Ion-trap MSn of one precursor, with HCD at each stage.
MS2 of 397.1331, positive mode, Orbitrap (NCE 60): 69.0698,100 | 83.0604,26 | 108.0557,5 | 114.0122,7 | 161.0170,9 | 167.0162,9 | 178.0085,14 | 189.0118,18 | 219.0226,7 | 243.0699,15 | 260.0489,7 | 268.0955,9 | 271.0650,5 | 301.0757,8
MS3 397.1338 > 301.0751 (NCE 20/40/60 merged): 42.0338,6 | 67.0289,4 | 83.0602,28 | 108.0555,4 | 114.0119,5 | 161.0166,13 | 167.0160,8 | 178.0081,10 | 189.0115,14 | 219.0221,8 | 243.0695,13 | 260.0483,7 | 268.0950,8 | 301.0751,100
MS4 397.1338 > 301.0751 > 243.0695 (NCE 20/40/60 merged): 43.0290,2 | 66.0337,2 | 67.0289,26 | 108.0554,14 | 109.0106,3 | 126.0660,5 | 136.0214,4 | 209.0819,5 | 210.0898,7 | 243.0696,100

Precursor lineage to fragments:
C20H21N4O3S+ -(C6H8O)-> C14H13N4O2S+ -(C2H2O2)-> C12H11N4S+
Which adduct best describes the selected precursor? [M+H]+. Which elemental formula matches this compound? C20H20N4O3S. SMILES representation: Cc1cc(NC(=O)C2CCCC2)n(-c2nc(-c3ccc4c(c3)OCO4)cs2)n1.
